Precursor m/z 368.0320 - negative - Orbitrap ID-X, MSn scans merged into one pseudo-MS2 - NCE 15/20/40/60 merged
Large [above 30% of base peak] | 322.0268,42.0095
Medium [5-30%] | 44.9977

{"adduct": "[M+HCOO]-", "candidate_formulas": "C13H11Cl2N5O (-0.8 ppm), C9H14N3O6PS (-0.9 ppm), C10H11ClF5NO3 (-3.0 ppm); 46 CHNOPSFCl formulas within 5 ppm", "formula": "C13H11Cl2N5O", "smiles": "Cn1nnnc1NCc1ccc(-c2ccc(Cl)cc2Cl)o1", "name": "N-{[5-(2,4-dichlorophenyl)furan-2-yl]methyl}-1-methyl-1H-tetrazol-5-amine"}
